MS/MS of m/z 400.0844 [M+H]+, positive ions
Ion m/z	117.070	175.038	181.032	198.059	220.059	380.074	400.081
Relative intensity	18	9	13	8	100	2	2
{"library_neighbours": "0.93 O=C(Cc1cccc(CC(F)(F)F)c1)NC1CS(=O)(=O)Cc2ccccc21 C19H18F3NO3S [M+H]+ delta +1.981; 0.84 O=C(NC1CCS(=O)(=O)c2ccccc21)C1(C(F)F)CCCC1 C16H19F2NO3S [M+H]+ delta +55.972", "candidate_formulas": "C11H23ClFNO9S (+1.3 ppm), C18H16F3NO4S (+4.8 ppm), C18H20Cl2FN3S (+8.1 ppm); 192 CHNOPSFCl formulas within 10 ppm", "formula": "C18H16F3NO4S", "rdbe": "10", "smiles": "O=C(Cc1ccc(OC(F)F)c(F)c1)NC1CS(=O)(=O)Cc2ccccc21", "instrument": "Bruker timsTOF Pro 2", "collision_energy": "20 eV", "ccs": "188.5"}
